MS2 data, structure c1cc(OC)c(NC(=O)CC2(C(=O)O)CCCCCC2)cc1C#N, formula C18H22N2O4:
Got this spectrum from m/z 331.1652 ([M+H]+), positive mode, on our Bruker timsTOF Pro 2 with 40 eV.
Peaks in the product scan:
67.056 [5]  81.070 [10]  91.054 [22]  93.071 [20]  95.086 [100]  109.103 [67]  119.061 [5]  119.087 [35]  134.048 [32]  137.097 [23]  147.056 [24]  149.072 [77]  160.028 [40]  175.051 [53]  267.148 [4]
CCS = 254.9
